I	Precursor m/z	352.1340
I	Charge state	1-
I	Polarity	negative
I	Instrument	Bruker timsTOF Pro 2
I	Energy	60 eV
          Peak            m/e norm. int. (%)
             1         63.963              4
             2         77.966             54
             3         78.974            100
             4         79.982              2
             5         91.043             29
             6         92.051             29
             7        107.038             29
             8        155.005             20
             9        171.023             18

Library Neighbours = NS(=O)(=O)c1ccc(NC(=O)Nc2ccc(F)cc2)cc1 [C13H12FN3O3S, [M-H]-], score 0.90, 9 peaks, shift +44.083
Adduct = [M-H]-
Candidate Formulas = C16H23N3O4S (+1.0 ppm), C9H20F5N7S (-2.3 ppm), C10H24N7O3PS (+3.9 ppm), C14H26ClFN3O2P (-6.4 ppm); 65 CHNOPSFCl formulas within 10 ppm
Formula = C16H23N3O4S
Rdbe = 7
Smiles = C1CC(CC)CC(NC(=O)C(=O)Nc2ccc(S(N)(=O)=O)cc2)C1
